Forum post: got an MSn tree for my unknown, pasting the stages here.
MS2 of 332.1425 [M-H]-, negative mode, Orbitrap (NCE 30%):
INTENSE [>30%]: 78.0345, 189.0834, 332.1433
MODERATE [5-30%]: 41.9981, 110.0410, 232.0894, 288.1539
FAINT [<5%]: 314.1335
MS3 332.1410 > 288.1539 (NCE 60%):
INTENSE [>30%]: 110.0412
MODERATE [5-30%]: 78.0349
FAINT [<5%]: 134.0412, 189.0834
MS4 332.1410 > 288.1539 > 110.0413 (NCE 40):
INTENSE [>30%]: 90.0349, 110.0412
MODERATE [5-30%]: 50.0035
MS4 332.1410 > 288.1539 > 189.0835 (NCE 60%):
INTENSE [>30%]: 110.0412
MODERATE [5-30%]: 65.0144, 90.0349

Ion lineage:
C17H19FN3O3- -(CO2)-> C16H19FN3O- -(C5H9NO)-> C11H10FN2-
1. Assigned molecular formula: C17H20FN3O3
2. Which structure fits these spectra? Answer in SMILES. CCc1c(C(=O)NCC(C)CC(=O)O)cnn1-c1ccc(F)cc1
